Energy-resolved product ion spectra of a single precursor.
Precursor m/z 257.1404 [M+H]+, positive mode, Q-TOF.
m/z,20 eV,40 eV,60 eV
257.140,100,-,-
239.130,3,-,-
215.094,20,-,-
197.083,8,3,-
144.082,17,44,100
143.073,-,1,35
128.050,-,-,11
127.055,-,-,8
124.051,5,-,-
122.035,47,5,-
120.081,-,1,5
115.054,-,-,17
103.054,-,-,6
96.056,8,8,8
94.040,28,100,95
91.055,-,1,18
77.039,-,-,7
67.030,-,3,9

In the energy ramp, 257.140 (C14H17N4O+) starts as the base peak and 144.082 (C10H10N+) ends as it.
1. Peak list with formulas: 215.094 C11H11N4O+, 144.082 C10H10N+, 143.073 C10H9N+, 128.050 C9H6N+, 122.035 C5H4N3O+, 115.054 C9H7+, 94.040 C4H4N3+, 91.055 C7H7+
2. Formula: C14H16N4O
3. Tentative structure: Nc1nccnc1C(=O)Nc1ccccc1C(C)C
